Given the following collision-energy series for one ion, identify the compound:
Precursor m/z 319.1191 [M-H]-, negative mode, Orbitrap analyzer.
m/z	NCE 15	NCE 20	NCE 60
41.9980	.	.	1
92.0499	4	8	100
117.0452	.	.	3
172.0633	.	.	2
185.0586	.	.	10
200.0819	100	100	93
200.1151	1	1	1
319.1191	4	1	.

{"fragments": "92.0499 C6H6N-", "formula": "C18H16N4O2", "smiles": "Cn1nc(-c2cccc(NC(=O)Nc3ccccc3)c2)ccc1=O"}
